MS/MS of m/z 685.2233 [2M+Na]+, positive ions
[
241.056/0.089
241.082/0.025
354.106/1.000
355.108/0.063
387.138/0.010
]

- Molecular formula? C16H17N3O5
- Peak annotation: 354.106 C16H17N3NaO5+
- What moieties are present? carboxylic acid; amide; benzene ring; morpholine; pyrimidine
- SMILES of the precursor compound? Cc1cccc2c(=O)n(CC(=O)N3CCOCC3C(=O)O)cnc12
- MS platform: Bruker timsTOF Pro 2
- Collision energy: 20/40/60 eV combined
- Collision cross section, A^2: 243.6
